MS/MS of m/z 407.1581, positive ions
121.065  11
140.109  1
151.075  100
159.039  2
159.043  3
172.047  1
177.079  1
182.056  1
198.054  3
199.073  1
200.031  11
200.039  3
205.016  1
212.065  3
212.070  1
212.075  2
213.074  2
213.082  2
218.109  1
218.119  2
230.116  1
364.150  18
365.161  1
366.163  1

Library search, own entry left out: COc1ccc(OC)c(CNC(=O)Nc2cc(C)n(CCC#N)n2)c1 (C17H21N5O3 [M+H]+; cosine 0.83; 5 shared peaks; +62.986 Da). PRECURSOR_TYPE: [M+Na]+. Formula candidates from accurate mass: C14H24N8O3S (-0.9 ppm), C21H24N2O5 (+0.9 ppm), C16H24F4N2O4 (+4.3 ppm), C9H21F5N8O3 (+8.3 ppm), C26H24O3 (-9.5 ppm); 96 CHNOPSFCl formulas within 10 ppm. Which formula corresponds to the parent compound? C21H24N2O5. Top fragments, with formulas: 364.150 C20H23NNaO4+, 200.031 C9H7NNaO3+, 151.075 C9H11O2+, 121.065 C8H9O+. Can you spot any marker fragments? 121.065 = methoxybenzyl. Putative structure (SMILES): COc1ccc(CN2C(=O)NC3CC2(C)Oc2c(OC)cccc23)c(OC)c1. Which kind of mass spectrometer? Bruker timsTOF Pro 2. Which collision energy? 40 eV. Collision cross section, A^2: 195.1.
